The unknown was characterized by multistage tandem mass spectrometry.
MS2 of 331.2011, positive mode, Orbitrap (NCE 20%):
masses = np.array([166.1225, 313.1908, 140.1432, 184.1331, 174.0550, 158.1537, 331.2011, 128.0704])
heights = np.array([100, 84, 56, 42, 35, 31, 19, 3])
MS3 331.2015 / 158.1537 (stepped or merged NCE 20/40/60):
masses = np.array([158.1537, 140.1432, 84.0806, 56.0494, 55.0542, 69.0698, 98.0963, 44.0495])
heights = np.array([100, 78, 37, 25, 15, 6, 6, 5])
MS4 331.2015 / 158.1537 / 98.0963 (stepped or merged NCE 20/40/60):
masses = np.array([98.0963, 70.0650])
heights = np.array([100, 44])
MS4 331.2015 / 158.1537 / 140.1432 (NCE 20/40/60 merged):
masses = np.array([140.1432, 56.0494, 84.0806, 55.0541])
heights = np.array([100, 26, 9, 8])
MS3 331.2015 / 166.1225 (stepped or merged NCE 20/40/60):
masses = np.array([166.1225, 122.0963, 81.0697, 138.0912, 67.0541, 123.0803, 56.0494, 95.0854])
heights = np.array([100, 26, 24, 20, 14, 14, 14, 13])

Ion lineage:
C19H27N2O3+, minus C10H7NO2 gives C9H20NO+, minus C3H8O gives C6H12N+
C19H27N2O3+, minus C10H7NO2 gives C9H20NO+, minus H2O gives C9H18N+
C19H27N2O3+, minus C9H11NO2 gives C10H16NO+
Adduct: [M+H]+
Formula: C19H26N2O3
Class: Organoheterocyclic compounds > Indoles and derivatives > Indolecarboxylic acids and derivatives
Smiles: C1CN(C(=O)c2cc3cc(OC)ccc3[nH]2)CCC1CC(C)(C)O
